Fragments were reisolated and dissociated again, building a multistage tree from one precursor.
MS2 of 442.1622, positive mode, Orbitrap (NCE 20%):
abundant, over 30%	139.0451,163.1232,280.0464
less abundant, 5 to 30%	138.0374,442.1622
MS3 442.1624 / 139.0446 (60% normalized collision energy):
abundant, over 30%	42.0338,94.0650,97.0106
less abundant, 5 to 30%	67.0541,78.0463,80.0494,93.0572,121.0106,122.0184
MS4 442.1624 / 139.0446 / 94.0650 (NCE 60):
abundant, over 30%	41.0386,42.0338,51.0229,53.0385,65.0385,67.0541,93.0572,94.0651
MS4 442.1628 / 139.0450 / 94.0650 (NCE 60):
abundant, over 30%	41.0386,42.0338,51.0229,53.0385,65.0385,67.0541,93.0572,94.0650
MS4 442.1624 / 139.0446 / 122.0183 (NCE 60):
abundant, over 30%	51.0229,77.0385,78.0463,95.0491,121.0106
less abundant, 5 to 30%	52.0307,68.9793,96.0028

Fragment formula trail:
C23H28N3O2S2+, minus C16H19N2O2S gives C7H9NS+, minus CHS gives C6H8N+
C23H28N3O2S2+, minus C16H19N2O2S gives C7H9NS+, minus CHS gives C6H8N+
C23H28N3O2S2+, minus C16H19N2O2S gives C7H9NS+, minus H3N gives C7H6S+
adduct	[M+H]+
formula	C23H27N3O2S2
smiles	CC(NS(=O)(=O)c1ccccc1)C(c1cccs1)N1CCN(c2ccccc2)CC1
